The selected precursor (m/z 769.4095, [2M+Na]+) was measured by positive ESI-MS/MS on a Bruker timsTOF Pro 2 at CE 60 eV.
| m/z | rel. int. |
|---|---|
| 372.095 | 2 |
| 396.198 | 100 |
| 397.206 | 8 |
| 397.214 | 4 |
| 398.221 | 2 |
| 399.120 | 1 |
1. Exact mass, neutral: 373.2114
2. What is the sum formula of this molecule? C19H27N5O3
3. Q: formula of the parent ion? C38H54N10NaO6+
